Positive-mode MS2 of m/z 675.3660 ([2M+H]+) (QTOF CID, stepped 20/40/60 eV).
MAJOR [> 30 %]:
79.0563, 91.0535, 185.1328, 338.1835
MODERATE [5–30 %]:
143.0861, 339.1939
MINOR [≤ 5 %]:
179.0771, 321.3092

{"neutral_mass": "337.1790", "formula": "C20H23N3O2", "precursor_ion": "C40H47N6O4+", "diagnostic_ions": "91.0535 = benzyl/tropylium", "smiles": "Cn1ccc(NC(=O)C2(Cc3ccccc3)CC3CCC2C3)nc1=O"}
